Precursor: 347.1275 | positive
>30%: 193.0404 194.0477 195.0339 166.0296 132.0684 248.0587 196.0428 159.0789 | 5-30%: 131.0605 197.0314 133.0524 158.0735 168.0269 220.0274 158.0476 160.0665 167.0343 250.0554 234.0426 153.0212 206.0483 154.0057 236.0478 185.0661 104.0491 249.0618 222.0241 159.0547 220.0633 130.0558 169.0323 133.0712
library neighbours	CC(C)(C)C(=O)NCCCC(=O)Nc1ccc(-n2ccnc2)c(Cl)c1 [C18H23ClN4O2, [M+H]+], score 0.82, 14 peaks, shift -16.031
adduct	[M+H]+
formula	C17H19ClN4O2
smiles	CC1CC1C(=O)NCCC(=O)Nc1ccc(-n2ccnc2)c(Cl)c1
name	N-[3-chloro-4-(1H-imidazol-1-yl)phenyl]-3-[(2-methylcyclopropyl)formamido]propanamide
instrument	Bruker timsTOF Pro 2
collision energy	60 eV
ccs	192.3
